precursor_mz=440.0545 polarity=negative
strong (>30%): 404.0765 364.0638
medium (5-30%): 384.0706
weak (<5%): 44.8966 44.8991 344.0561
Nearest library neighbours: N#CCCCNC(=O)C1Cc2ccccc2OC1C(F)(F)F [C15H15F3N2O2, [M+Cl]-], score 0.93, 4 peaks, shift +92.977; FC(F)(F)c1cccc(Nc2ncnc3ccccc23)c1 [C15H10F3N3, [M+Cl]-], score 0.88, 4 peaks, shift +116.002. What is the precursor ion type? [M+Cl]-. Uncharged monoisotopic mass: 405.0856. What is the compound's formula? C20H15ClF3N3O. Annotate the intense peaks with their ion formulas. 404.0765 C20H14ClF3N3O-, 384.0706 C20H13ClF2N3O-, 364.0638 C20H12ClFN3O-. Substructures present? nitrile; urea; benzene ring; trifluoromethyl; aryl chloride. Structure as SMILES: c12cc(Cl)ccc1NC(=O)N(CC(F)(F)F)C2(c1ccc(C#N)cc1)C1CC1. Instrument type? Orbitrap ID-X. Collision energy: 20% (normalized).
